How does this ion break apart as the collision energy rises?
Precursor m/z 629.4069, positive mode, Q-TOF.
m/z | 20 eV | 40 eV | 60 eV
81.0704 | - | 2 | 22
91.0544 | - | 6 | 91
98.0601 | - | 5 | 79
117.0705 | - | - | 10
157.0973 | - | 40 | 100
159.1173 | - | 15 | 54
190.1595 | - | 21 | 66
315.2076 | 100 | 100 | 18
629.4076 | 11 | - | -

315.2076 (C19H27N2O2+) is most intense at low collision energy but is overtaken by 157.0973 (C7H13N2O2+) at high collision energy.
Q: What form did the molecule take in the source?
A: [2M+H]+
Q: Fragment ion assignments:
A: 315.2076 C19H27N2O2+; 190.1595 C13H20N+; 159.1173 C12H15+; 157.0973 C7H13N2O2+; 117.0705 C9H9+; 98.0601 C5H8NO+; 91.0544 C7H7+; 81.0704 C6H9+
Q: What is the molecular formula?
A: C19H26N2O2
Q: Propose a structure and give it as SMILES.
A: CN(C(=O)C1CCCC(=O)N1)C1CCCCC1c1ccccc1
